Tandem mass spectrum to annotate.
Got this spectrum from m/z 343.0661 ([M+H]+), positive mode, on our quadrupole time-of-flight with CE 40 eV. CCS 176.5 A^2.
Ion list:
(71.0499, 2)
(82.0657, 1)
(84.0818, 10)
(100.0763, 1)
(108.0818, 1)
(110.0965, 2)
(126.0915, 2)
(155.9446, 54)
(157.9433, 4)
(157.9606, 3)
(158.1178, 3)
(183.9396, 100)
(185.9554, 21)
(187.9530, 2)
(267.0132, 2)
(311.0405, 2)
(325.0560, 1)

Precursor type [M+H]+; M(neutral) = 343.0661 - 1.0073 = 342.0588 Da.
Elemental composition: C14H19BrN2O3, +2.7 ppm, RDBE 6.
Fragment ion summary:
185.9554 C6H5BrNO+, loss of C8H15NO2
183.9396 C6H3BrNO+, loss of C8H17NO2
157.9606 C5H5BrN+, loss of C9H15NO3
155.9446 C5H3BrN+, loss of C9H17NO3
84.0818 C5H10N+, loss of C9H10BrNO3
Formula C14H19BrN2O3 - structure COCC1CN(C(=O)c2cncc(Br)c2)CC(C)(C)O1.
